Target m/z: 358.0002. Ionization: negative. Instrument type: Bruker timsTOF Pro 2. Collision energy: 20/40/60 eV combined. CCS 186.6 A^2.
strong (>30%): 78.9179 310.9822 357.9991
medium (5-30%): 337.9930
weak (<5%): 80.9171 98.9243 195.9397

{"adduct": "[M-H]-", "formula": "C16H11BrFN3O", "fragments": "337.9930 C16H9BrN3O-, 78.9179 Br-", "smiles": "O=C(Nc1ccc(Br)cc1F)c1cccc(-n2cccn2)c1", "name": "N-(4-bromo-2-fluorophenyl)-3-(1H-pyrazol-1-yl)benzamide"}
